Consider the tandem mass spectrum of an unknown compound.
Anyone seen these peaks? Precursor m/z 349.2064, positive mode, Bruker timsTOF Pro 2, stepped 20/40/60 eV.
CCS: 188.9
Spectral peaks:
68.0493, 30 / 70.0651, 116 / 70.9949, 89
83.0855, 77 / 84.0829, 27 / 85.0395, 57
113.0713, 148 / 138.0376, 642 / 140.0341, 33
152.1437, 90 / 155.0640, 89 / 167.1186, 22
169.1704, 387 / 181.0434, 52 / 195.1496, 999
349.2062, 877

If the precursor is [M+H]+, then M = 349.2064 - 1.0073 = 348.1991 Da.
How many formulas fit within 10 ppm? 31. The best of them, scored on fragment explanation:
C15H29FN4O2S -1.2 ppm, 96%
C18H28N4OS +2.1 ppm, 98%
C16H33N2O2PS -2.6 ppm, 96%
C15H32N4OS2 -7.6 ppm, 74%
Tied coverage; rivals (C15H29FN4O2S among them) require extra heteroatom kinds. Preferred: C18H28N4OS, +2.1 ppm, RDBE 7.
Sub-formulas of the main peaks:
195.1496 C11H19N2O+, loss of C7H10N2S
169.1704 C10H21N2+, loss of C8H8N2OS
138.0376 C7H8NS+, loss of C11H21N3O
113.0713 C5H9N2O+, loss of C13H20N2S
70.0651 C4H8N+, loss of C14H21N3OS; pyrrolinium (proline/pyrrolidine immonium)
Structural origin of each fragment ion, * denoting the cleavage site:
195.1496 *C(=O)NC1CCN(CC2CCCC2)C1
169.1704 *NC1CCN(CC2CCCC2)C1
138.0376 *Cc1csc(C2CC2)n1
113.0713 *C(=O)NC1CCN(*)C1
Identified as O=C(NCc1csc(C2CC2)n1)NC1CCN(CC2CCCC2)C1 (molecular formula C18H28N4OS).
